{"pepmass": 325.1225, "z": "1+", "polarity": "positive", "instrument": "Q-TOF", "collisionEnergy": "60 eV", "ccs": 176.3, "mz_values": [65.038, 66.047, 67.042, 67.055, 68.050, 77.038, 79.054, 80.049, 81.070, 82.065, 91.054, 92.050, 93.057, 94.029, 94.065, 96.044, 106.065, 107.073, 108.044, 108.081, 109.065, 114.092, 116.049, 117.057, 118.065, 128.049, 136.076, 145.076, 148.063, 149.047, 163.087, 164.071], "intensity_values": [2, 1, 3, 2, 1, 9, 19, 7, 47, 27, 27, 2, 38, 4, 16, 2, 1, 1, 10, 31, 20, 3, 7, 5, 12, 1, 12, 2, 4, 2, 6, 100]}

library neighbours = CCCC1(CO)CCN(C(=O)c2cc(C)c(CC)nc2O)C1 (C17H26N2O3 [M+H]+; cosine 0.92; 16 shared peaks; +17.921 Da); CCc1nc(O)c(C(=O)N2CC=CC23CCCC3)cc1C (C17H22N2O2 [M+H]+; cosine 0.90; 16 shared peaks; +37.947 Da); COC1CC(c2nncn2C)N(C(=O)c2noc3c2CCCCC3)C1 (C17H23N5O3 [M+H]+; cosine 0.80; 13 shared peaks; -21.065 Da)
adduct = [M+H]+
candidate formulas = C13H14F2N6O2 (+1.8 ppm), C15H20N2O4S (+2.6 ppm), C12H19ClF2N4O2 (-3.8 ppm), C11H20N2O9 (-5.1 ppm); 60 CHNOPSFCl formulas within 10 ppm
formula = C15H20N2O4S
smiles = CCc1nc(O)c(C(=O)N2CC(C3CS(=O)(=O)C3)C2)cc1C
